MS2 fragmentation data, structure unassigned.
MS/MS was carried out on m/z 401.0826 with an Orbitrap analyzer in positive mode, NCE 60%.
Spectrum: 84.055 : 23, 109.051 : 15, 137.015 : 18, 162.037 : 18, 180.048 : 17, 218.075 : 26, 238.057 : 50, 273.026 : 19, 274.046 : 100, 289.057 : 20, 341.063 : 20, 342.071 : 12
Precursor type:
[M+H]+
Determine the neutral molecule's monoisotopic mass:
400.0761
Looking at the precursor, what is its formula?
C19H18ClN4O2S+
Annotated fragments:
274.046 C15H13ClNS+, 218.075 C11H12N3S+, 84.055 C3H6N3+
What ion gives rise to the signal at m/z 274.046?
C15H13ClNS+
Neutral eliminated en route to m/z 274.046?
C4H5N3O2
Empirical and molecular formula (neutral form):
C19H17ClN4O2S
Note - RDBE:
13
Present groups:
carboxylic acid, benzene ring, thiophene, aryl chloride
Suggested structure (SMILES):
Cc1sc2c(c1C)C(c1ccc(Cl)cc1)=NC(CC(=O)O)c1nnc(C)n1-2
